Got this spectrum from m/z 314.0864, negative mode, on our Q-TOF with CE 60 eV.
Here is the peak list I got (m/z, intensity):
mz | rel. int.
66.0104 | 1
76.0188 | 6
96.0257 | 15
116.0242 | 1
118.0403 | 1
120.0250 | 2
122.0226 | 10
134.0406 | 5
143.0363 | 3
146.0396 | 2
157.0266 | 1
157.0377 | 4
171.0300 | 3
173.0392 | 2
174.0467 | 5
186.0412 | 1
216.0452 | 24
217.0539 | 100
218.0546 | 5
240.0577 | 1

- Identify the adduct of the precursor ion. [M-H]-
- Give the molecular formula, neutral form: C15H11F2N5O
- SMILES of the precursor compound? Fc1ccc(Cc2nnc(NC(=O)c3ccncc3F)[nH]2)cc1
